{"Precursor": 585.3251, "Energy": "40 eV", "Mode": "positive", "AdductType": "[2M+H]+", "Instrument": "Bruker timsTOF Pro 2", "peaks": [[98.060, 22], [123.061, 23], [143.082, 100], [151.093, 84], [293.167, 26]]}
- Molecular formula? C16H21FN2O2
- Double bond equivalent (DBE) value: 7
- Enter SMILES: CCC(NC(=O)C1CCCC(=O)N1)c1ccc(C)c(F)c1
